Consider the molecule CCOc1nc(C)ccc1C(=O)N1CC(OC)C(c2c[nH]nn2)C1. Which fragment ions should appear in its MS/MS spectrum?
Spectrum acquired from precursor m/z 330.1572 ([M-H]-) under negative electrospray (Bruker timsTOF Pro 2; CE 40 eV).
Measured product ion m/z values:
Dominant (above 30% of base peak) | 105.046 [C6H5N2-], 108.046 [C6H6NO-], 135.068 [C6H7N4-], 151.051 [C7H7N2O2-], 167.094 [C7H11N4O-], 215.083 [C12H11N2O2-], 224.083, 298.131 [C15H16N5O2-]
CCS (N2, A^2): 185.0
